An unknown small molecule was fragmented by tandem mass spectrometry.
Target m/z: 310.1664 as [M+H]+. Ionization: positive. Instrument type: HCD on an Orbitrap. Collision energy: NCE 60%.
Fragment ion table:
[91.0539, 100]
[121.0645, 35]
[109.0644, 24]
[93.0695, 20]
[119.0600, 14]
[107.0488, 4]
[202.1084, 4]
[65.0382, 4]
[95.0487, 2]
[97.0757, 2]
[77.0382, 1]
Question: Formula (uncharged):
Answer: C17H19N5O
Question: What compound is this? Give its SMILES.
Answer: c1cccc(OC)c1CNc1cc(-n2nc(C)cc2C)ncn1
